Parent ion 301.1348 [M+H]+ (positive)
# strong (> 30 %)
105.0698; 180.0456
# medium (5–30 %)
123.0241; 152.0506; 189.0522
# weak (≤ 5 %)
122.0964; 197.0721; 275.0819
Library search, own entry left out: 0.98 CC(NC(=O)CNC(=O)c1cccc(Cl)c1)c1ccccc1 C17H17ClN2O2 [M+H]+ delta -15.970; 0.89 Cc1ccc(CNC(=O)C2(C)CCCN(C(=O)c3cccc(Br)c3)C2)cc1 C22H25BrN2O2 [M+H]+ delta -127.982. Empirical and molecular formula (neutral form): C17H17FN2O2. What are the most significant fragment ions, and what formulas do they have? 180.0456 C9H7FNO2+, 152.0506 C8H7FNO+, 105.0698 C8H9+. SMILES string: CC(NC(=O)CNC(=O)c1cccc(F)c1)c1ccccc1. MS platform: Orbitrap ID-X. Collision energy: NCE 20%.
